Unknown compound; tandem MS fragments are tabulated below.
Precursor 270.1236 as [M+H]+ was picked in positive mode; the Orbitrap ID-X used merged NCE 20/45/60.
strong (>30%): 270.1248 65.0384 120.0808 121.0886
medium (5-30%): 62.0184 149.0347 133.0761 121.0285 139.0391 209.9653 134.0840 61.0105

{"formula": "C15H15N3O2", "smiles": "CN(C)c1ccc(N=Nc2ccc(C(=O)O)cc2)cc1"}
